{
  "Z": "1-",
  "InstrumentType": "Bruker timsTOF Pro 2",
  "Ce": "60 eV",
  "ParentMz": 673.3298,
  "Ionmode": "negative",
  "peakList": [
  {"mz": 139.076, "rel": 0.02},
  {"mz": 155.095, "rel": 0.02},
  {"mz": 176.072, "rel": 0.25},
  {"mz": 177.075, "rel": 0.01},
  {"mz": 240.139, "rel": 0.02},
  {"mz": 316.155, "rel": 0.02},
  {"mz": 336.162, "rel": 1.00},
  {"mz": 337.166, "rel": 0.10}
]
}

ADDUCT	[2M-H]-
FORMULA	C18H24FNO4
GROUPS	carboxylic acid, amide, methoxy, benzene ring, piperidine, aryl fluoride
SMILES	COC(C)(C(=O)N1CCC(CCC(=O)O)CC1)c1ccccc1F
NAME	3-{1-[2-(2-fluorophenyl)-2-methoxypropanoyl]piperidin-4-yl}propanoic acid
